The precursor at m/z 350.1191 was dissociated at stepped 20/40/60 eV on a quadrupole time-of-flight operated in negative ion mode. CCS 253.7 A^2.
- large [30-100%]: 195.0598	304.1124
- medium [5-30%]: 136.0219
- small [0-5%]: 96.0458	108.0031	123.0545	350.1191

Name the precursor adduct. [M+HCOO]-
Q: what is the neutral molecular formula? C15H19N3O2S
Structure, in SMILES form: CSc1ccc(CNC(=O)NCc2c(C)noc2C)cc1
